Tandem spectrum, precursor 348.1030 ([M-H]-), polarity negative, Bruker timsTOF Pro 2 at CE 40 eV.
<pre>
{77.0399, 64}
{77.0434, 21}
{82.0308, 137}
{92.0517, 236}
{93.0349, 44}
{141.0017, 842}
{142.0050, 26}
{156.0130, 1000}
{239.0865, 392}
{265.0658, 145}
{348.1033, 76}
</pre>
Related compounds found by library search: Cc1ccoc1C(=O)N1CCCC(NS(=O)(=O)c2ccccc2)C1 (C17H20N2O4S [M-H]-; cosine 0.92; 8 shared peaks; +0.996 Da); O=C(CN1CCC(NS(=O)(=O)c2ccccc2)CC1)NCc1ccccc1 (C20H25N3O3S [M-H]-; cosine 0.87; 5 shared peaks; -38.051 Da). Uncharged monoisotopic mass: 349.1096. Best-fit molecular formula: C16H19N3O4S. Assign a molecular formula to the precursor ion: C16H18N3O4S-. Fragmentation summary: 239.0865 C11H15N2O2S-; 156.0130 C6H6NO2S-; 141.0017 C6H5O2S-. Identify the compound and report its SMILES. c1(C(=O)N2CCCC(NS(=O)(=O)c3ccccc3)C2)cc(C)no1.
